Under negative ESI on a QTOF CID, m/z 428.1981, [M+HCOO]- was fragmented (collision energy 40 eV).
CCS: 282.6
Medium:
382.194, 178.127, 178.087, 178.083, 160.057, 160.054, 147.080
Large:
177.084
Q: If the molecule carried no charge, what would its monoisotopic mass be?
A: 383.2009
Q: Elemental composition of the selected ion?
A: C23H27FN3O4-
Q: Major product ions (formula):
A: 382.194 C22H25FN3O2-, 177.084 C10H10FN2-, 160.057 C10H7FN-, 147.080 C10H11O-
Q: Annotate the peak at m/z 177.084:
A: C10H10FN2-
Q: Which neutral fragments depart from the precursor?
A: CH2O2 (formic acid from the adduct) to 382.194
Q: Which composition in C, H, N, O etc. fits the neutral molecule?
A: C22H26FN3O2
Q: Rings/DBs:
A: 11
Q: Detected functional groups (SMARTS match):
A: alcohol, urea, benzene ring, indole, aryl fluoride
Q: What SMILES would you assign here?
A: CC(CO)(CNC(=O)NCCc1c[nH]c2ccc(F)cc12)Cc1ccccc1
